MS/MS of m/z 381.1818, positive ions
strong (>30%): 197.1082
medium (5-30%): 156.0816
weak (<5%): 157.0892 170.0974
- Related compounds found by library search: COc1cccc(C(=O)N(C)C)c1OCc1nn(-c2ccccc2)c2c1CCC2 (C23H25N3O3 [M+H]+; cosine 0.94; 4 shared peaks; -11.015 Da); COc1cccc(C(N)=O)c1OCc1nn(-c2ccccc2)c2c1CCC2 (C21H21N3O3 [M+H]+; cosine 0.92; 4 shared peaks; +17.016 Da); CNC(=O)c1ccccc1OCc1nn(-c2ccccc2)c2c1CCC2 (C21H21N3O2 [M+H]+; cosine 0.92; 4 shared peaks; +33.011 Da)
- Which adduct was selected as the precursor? [M+H]+
- What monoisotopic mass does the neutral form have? 380.1736
- Which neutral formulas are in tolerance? C15H24N8O2S (+0.6 ppm), C22H24N2O4 (+2.4 ppm), C19H34Cl2OS (+9.9 ppm); 84 CHNOPSFCl formulas within 10 ppm
- Write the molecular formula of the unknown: C22H24N2O4
- Which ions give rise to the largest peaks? 197.1082 C13H13N2+
- Report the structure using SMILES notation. COc1cc(CO)c(OCc2nn(-c3ccccc3)c3c2CCC3)c(CO)c1
- Instrument: Bruker timsTOF Pro 2
- Collision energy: 40 eV
- CCS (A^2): 193.2
